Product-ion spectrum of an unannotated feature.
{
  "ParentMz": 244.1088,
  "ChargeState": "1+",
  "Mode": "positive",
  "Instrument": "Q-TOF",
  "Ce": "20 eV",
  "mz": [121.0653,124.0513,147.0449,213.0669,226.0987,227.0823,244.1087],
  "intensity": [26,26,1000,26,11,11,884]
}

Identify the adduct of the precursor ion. [M+H]+. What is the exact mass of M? 243.1008. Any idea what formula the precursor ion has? C13H14N3O2+. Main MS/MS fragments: 147.0449 C9H7O2+. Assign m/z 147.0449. C9H7O2+. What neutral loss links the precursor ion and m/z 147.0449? C4H7N3. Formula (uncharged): C13H13N3O2. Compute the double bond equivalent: 9. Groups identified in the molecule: amide; benzene ring; pyrazole. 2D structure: Cn1cc(NC(=O)c2ccc3c(c2)CCO3)cn1.
